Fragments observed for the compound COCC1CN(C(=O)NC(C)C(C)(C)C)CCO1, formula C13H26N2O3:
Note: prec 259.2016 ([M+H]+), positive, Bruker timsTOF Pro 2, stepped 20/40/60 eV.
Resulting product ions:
mz,intensity,formula
74.0599,11,C3H8NO+
82.0650,2,C5H8N+
96.0081,2,C4H2NO2+
100.0761,20,C5H10NO+
132.1025,100,C6H14NO2+
259.2019,6,C13H27N2O3+
CCS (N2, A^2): 160.0
